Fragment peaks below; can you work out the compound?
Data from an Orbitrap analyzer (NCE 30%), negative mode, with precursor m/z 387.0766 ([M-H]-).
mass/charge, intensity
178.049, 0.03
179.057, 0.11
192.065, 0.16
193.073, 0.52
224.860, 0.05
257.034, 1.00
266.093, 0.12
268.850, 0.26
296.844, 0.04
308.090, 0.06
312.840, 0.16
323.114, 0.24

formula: C17H16N4O5S
smiles: CS(=O)(=O)c1nc2c(c(=O)n(C)c(=O)n2CC#Cc2cccc(O)c2)n1C
